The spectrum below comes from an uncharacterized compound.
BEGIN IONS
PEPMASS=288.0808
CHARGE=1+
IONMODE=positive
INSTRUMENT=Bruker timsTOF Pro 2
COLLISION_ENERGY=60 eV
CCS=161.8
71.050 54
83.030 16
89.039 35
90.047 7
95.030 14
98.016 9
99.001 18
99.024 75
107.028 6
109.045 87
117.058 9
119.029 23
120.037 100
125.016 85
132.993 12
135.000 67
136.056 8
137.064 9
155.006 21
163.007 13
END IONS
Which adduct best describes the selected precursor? [M+H]+. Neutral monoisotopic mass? 287.0724. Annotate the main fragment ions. 135.000 C8H4Cl+; 120.037 C8H5F+; 109.045 C7H6F+. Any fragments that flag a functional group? 109.045 = fluorobenzyl. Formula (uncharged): C13H15ClFNO3. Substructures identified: amide, alcohol, benzene ring, aryl fluoride, aryl chloride. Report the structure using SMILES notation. O=C(NC(CO)c1cccc(Cl)c1F)C1CCCO1.
